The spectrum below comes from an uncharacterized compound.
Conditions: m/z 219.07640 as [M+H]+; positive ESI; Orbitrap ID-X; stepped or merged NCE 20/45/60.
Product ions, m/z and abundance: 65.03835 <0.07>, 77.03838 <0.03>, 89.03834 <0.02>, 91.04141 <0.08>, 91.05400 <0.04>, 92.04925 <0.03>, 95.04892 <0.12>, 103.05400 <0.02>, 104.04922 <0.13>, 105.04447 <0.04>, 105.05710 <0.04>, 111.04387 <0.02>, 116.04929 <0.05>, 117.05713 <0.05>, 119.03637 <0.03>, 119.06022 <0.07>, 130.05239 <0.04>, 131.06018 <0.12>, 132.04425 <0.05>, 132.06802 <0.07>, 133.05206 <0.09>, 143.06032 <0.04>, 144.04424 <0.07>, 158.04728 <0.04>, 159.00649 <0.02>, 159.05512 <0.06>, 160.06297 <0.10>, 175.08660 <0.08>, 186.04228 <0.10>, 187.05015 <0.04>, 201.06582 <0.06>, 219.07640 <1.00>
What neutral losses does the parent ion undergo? H2O (water) to 201.06582, CO2 (carbon dioxide) to 175.08660
Identify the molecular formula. C11H10N2O3
Proposed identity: 5-Methoxy-1-phenyl-1H-pyrazole-4-carboxylic acid
In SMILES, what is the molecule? COc1c(C(=O)O)cnn1-c1ccccc1
